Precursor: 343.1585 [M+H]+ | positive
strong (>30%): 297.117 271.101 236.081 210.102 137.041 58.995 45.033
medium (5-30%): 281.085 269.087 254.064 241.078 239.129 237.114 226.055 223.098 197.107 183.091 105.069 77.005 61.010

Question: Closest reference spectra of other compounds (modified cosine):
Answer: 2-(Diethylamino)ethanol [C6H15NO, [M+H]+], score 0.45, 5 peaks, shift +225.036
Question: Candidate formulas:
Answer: C17H24ClFN2O2 (+0.6 ppm), C18H22N4OS (-0.6 ppm), C12H21F3N4O4 (-0.8 ppm), C15H20F2N4O3 (+2.6 ppm), C15H29ClFO3P (-4.3 ppm); 25 CHNOPSFCl formulas within 5 ppm
Question: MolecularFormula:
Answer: C18H22N4OS
Question: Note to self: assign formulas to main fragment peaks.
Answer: 297.117 C16H17N4S+; 271.101 C14H15N4S+; 239.129 C14H15N4+; 58.995 C2H3S+; 45.033 C2H5O+
Question: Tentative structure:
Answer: CCOCCSc1nnc(C)c2cnn(-c3ccc(C)c(C)c3)c12
Question: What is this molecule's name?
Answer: 1-(3,4-dimethylphenyl)-7-((2-ethoxyethyl)thio)-4-methyl-1H-pyrazolo[3,4-d]pyridazine
Question: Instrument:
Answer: Orbitrap ID-X
Question: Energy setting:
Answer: NCE 60
